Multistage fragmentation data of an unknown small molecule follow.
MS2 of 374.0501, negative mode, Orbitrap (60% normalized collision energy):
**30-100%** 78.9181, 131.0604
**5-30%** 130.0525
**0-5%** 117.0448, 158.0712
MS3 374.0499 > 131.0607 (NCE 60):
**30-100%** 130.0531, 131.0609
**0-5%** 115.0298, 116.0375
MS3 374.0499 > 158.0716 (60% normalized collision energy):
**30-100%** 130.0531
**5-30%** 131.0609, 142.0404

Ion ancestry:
C17H17BrN3O2- -(C9H10BrNO2)-> C8H7N2-
C17H17BrN3O2- -(C8H9BrO2)-> C9H8N3-
Precursor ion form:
[M-H]-
Proposed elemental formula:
C17H18BrN3O2
Best-matching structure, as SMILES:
COc1cc(Br)cc(CNCc2nc3ccccc3[nH]2)c1OC
